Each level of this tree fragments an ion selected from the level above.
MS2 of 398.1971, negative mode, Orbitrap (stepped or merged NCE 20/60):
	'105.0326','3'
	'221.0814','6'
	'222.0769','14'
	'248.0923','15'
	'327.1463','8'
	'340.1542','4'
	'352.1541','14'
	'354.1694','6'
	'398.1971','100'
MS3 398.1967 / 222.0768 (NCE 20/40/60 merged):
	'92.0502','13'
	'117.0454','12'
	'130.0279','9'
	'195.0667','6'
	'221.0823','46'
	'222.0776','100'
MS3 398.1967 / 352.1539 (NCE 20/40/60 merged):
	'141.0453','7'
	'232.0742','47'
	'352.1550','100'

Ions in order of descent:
C24H24N5O-, minus C12H16O gives C12H8N5-
1. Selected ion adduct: [M-H]-
2. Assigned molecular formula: C24H25N5O
3. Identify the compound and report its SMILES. Cc1cc(C)cc(Nc2c(-c3ccc(N4CCOCC4)cc3)nc3cnccn23)c1
4. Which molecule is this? N-(3,5-DIMETHYLPHENYL)-2-[4-(MORPHOLIN-4-YL)PHENYL]IMIDAZO[1,2-A]PYRAZIN-3-AMINE
